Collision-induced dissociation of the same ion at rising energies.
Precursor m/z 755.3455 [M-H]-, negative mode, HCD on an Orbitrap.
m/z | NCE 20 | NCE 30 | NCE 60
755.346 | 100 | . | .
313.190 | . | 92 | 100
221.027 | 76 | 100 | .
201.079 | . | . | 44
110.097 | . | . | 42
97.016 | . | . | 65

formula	C42H52N4O7S
smiles	COc1ccc2cc(S(=O)(=O)NC(CC(=O)NC(Cc3ccc(CN4C(C)CCCC4C)cc3)C(=O)N(C)C(C)C)c3ccc4c(c3)OCO4)ccc2c1
